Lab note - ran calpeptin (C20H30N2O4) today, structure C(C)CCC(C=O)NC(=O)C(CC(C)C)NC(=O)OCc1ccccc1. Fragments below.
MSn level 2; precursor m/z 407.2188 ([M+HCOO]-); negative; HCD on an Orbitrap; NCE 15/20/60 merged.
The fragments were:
41.998 17
44.998 3
253.155 100
